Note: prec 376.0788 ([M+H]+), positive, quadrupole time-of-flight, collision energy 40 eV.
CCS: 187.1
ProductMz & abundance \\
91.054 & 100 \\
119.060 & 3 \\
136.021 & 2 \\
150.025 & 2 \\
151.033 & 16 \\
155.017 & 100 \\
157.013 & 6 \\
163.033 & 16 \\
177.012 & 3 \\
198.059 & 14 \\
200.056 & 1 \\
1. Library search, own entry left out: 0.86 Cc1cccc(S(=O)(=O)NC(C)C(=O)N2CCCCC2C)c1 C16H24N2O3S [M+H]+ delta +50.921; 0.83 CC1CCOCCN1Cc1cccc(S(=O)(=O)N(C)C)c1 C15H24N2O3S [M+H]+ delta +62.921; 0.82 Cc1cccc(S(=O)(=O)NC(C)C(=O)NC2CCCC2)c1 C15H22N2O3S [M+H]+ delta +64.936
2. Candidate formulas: C9H10F5N7O4 (+0.2 ppm), C17H17N3O3S2 (+1.0 ppm), C9H15F6N3O4S (+7.4 ppm), C16H16F3NO4S (-9.8 ppm); 143 CHNOPSFCl formulas within 10 ppm
3. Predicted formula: C17H17N3O3S2
4. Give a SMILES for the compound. Cc1ccc(S(=O)(=O)N(C)CC(=O)Nc2nc3ccccc3s2)cc1
